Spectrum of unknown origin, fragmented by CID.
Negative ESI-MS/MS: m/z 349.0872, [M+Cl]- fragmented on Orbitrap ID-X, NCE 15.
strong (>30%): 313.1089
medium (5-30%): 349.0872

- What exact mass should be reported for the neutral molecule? 314.1179
- Proposed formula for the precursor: C16H15ClFN4O2-
- Give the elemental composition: C16H15FN4O2
- Total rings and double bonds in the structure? 11
- Functional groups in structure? amide, lactam, pyridine, aryl fluoride
- Compound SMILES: O=C(NCc1cncc(N2CCCC2=O)c1)c1cncc(F)c1
